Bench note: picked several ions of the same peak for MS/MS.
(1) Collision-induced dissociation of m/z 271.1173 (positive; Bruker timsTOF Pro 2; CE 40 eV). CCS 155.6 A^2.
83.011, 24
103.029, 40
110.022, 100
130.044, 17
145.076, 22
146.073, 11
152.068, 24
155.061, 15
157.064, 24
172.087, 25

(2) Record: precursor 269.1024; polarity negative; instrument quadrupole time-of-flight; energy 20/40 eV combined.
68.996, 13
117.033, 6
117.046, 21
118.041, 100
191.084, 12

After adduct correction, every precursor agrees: 270.1100 from 271.1173 as [M+H]+; 270.1097 from 269.1024 as [M-H]-.
What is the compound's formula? C12H13F3N4. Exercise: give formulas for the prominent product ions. from the [M-H]- precursor, 118.041 C6H4N3-, 117.046 C7H5N2-, 117.033 C6H3N3-, 68.996 CF3-. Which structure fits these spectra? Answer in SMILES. N#Cc1cccnc1NC1CC(NCC(F)(F)F)C1.
